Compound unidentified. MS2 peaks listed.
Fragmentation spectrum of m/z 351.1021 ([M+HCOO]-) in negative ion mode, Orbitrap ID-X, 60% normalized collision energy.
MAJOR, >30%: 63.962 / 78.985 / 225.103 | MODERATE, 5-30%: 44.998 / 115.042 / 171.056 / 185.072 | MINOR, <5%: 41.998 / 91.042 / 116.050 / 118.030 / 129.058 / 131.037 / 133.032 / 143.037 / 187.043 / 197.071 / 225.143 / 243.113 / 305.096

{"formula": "C15H18N2O3S", "smiles": "CS(=O)(=O)C1CCCN(C(=O)c2ccc3cc[nH]c3c2)C1"}
